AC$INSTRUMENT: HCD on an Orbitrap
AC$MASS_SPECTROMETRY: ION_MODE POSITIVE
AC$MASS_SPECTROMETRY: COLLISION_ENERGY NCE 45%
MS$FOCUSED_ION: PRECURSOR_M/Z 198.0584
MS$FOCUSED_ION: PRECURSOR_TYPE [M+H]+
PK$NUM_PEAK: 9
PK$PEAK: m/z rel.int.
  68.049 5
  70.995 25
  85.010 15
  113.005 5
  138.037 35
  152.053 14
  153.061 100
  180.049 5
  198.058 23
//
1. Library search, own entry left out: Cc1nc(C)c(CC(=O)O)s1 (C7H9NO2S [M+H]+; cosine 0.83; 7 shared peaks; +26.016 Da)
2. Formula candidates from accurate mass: C9H11NO2S (+0.4 ppm), C7H5F2N5 (-0.9 ppm), C4H12ClN5S (+4.7 ppm)
3. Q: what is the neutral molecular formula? C9H11NO2S
4. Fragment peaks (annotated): 153.061 C8H11NS+; 152.053 C8H10NS+; 138.037 C7H8NS+
5. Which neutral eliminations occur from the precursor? CH2O2 (formic acid (or H2O + CO)) to 152.053; C2H4O2 (acetic acid) to 138.037
6. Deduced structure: Cc1nc(C2CC2)sc1CC(=O)O
